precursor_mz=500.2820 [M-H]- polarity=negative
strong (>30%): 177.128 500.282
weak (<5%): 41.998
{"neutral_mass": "501.2913", "candidate_formulas": "C22H46ClFN3O4P (-1.1 ppm), C24H50Cl2NO3P (-2.5 ppm), C29H43NO4S (-4.0 ppm); 59 CHNOPSFCl formulas within 5 ppm", "formula": "C29H43NO4S", "smiles": "CC(C)c1cc(C(C)C)c(CC(=O)NS(=O)(=O)Oc2c(C(C)C)cccc2C(C)C)c(C(C)C)c1", "name": "Avasimibe", "instrument": "Orbitrap ID-X, MSn scans merged into one pseudo-MS2", "collision_energy": "NCE 20/40/45/60 merged"}
